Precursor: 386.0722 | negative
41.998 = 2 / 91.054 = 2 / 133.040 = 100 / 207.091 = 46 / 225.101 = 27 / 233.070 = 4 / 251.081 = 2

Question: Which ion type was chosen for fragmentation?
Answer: [M+Cl]-
Question: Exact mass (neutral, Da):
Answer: 351.1041
Question: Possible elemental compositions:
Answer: C9H23FN3O6PS (-0.3 ppm), C8H17ClF3N7O3 (-1.6 ppm), C9H12F3N9O3 (+3.6 ppm), C19H17N3O2S (-3.8 ppm), C10H19FN7O2PS (-4.2 ppm); 52 CHNOPSFCl formulas within 5 ppm
Question: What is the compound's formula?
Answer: C19H17N3O2S
Question: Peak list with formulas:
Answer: 233.070 C15H9N2O-; 225.101 C14H13N2O-; 133.040 C7H5N2O-
Question: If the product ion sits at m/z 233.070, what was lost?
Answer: C4H8ClNOS
Question: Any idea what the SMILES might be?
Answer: Cc1ccccc1C(=O)Nc1ccccc1NC(=O)Nc1cccs1
Question: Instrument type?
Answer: Orbitrap ID-X
Question: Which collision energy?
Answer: NCE 60%
